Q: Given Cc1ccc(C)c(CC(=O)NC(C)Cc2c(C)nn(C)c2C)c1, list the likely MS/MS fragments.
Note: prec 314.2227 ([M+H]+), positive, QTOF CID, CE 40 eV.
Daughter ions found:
95.073 3
109.077 4 C6H9N2+
111.092 3 C6H11N2+
119.086 14 C9H11+
123.092 15 C7H11N2+
136.100 3 C8H12N2+
151.124 100 C9H15N2+
168.150 5 C9H18N3+
